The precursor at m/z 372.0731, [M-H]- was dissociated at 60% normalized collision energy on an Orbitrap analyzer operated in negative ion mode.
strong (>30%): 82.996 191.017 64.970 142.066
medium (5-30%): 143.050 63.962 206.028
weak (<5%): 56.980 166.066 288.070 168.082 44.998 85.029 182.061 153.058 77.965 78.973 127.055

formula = C19H19NO3S2
groups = alcohol; sulfonamide; benzene ring; thiophene
smiles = O=S(=O)(NCC(O)(c1cccs1)C1CC1)c1cccc2ccccc12
